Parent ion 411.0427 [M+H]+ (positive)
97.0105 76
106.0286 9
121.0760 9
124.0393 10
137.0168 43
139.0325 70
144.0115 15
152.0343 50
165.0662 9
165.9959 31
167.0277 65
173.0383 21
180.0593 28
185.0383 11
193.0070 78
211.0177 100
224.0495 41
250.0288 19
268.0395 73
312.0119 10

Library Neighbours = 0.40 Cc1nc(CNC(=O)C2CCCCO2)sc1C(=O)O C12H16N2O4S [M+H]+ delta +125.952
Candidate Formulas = C15H14N4O6S2 (-0.1 ppm), C10H17F2N2O9PS (-1.5 ppm), C11H14ClF3N2O9 (+3.5 ppm); 138 CHNOPSFCl formulas within 5 ppm
Formula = C15H14N4O6S2
Precursor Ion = C15H15N4O6S2+
Instrument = Orbitrap ID-X
Collision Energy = merged NCE 20/30/60
